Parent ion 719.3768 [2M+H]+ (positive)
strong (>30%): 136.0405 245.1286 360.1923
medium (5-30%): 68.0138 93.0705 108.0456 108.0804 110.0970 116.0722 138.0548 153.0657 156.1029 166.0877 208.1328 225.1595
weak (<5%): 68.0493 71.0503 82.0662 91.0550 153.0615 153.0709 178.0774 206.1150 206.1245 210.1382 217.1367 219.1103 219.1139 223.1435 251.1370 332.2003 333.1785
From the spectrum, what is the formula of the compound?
C19H25N3O4
Ion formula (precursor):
C38H51N6O8+
Peak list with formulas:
360.1923 C19H26N3O4+; 245.1286 C14H17N2O2+; 136.0405 C7H6NO2+
Sum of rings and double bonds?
9
Groups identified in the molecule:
amide; methoxy; piperidine; pyrrolidine
Tentative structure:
COC1(C(=O)NC2CC3CCC(C2)N3C(=O)c2conc2C2CC2)CC1
Instrument:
Bruker timsTOF Pro 2
Energy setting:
60 eV
CCS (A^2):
260.9
